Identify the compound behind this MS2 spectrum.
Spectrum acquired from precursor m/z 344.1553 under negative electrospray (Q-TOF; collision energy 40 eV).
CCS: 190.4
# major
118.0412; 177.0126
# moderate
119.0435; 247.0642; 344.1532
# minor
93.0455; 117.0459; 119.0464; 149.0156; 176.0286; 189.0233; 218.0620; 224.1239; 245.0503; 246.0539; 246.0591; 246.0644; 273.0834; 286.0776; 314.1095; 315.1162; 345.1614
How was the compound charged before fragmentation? [M-H]-. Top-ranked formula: C17H23N5OS. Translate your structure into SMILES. CCN1CCC(N(CC)C(=O)c2csc(Nc3ccccn3)n2)C1.
